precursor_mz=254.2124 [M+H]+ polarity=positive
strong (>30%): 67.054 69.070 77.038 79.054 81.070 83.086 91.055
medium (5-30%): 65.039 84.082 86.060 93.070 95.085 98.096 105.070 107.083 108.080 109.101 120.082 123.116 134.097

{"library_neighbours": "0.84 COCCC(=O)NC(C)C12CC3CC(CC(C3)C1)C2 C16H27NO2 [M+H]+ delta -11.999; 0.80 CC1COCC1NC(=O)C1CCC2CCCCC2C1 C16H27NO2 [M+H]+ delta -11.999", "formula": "C15H27NO2", "groups": "amide; alcohol", "smiles": "CC1CC(C(=O)N2CC(C(C)O)C2)CC(C)(C)C1", "instrument": "Bruker timsTOF Pro 2", "collision_energy": "60 eV", "ccs": "164.0"}
